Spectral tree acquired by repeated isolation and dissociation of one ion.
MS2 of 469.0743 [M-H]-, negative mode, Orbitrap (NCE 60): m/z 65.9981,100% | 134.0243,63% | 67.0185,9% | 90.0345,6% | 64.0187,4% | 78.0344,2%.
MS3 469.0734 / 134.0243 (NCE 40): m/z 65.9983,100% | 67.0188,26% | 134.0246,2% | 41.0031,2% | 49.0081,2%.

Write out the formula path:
C20H11F6N4O3-, minus C13H7F6N3O gives C7H4NO2-
{"formula": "C20H12F6N4O3", "smiles": "O=C(Nc1cnn(Cc2ccc(C(F)(F)F)cc2C(F)(F)F)c1)c1cc(-c2ccco2)on1", "name": "Ceapin-A7"}
